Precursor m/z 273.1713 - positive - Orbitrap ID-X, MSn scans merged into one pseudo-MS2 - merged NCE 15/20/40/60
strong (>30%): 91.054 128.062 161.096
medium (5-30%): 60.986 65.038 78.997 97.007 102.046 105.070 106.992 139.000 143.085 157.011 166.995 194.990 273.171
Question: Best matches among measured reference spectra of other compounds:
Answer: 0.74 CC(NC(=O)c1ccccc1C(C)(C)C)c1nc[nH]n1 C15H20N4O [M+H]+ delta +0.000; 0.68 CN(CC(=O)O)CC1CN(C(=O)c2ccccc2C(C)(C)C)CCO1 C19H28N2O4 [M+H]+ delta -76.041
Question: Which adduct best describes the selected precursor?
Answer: [M+H]+
Question: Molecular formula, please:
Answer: C15H20N4O
Question: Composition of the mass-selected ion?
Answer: C15H21N4O+
Question: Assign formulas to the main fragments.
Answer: 161.096 C11H13O+, 143.085 C11H11+, 128.062 C10H8+
Question: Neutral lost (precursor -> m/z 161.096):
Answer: C4H8N4
Question: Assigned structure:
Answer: CN(Cc1ncn[nH]1)C(=O)c1ccccc1C(C)(C)C
